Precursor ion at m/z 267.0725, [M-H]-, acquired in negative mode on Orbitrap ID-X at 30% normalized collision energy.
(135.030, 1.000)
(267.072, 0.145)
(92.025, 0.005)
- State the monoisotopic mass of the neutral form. 268.0808
- Formula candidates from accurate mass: C11H19ClFO2P (+0.9 ppm), C9H16O9 (+1.3 ppm), C11H13FN4OS (+1.4 ppm), C9H15F2N2O3P (+3.5 ppm), C10H12N4O5 (-3.7 ppm); 14 CHNOPSFCl formulas within 5 ppm
- Give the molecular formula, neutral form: C10H12N4O5
- SMILES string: O=c1nc[nH]c2c1ncn2C1OC(CO)C(O)C1O
- Name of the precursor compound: inosine
